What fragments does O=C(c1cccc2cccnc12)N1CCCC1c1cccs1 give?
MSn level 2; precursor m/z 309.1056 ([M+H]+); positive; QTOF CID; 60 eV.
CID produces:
75.023 = 2,
77.039 = 7 (C6H5+),
97.011 = 7 (C5H5S+),
101.039 = 18,
102.038 = 4,
103.055 = 2,
128.050 = 100 (C9H6N+),
156.045 = 20 (C10H6NO+)
Collision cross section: 166.6
